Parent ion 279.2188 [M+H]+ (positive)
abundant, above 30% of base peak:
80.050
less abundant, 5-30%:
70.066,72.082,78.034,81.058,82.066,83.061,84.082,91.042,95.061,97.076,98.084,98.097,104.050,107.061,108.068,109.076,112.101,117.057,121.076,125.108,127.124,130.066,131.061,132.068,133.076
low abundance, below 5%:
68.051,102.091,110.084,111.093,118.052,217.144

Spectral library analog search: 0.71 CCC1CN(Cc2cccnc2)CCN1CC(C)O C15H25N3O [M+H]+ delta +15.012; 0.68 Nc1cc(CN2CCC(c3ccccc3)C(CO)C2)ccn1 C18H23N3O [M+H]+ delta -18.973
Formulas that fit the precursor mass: C13H31N2O2P (-2.8 ppm), C15H26N4O (+3.1 ppm), C8H23FN10 (+8.6 ppm), C12H30N4OS (-9.0 ppm); 7 CHNOPSFCl formulas within 10 ppm
What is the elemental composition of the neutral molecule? C15H26N4O
To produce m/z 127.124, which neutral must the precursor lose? C8H12N2O
Structure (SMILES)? COCCN1C(C)CN(Cc2ccnc(N)c2)CC1C
Instrument: Bruker timsTOF Pro 2
Which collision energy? 60 eV
Collision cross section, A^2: 170.6
